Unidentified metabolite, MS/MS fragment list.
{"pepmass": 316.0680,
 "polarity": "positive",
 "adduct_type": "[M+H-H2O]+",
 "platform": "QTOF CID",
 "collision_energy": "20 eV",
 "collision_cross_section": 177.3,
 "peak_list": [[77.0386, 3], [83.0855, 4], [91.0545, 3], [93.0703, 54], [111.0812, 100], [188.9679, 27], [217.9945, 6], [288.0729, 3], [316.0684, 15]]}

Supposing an [M+H-H2O]+ ion, M works out to 316.0680 + 17.0033 = 333.0713 Da.
There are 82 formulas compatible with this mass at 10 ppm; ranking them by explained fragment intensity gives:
C13H19NO5S2 +2.5 ppm, 100%
C10H15ClF3N3O4 +2.9 ppm, 100%
C9H15F3N3O5P +3.4 ppm, 100%
Fragment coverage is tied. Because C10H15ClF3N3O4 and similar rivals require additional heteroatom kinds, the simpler C13H19NO5S2 is chosen (+2.5 ppm; RDBE 5).
Here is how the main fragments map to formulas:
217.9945 C7H8NO3S2+, loss of C6H10O
188.9679 C6H5O3S2+, loss of C7H13NO
111.0812 C7H11O+, loss of C6H7NO3S2
93.0703 C7H9+, loss of C6H9NO4S2
83.0855 C6H11+, loss of C7H7NO4S2
Fragment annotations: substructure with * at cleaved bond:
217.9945 *CNC(=O)c1ccc(S(C)(=O)=O)s1
188.9679 *C(=O)c1ccc(S(C)(=O)=O)s1
111.0812 *CC(CC(C)C)C(*)=O
83.0855 *CC(*)CC(C)C
Structure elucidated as CC(C)CC(CNC(=O)c1ccc(S(C)(=O)=O)s1)C(=O)O; its formula is C13H19NO5S2.
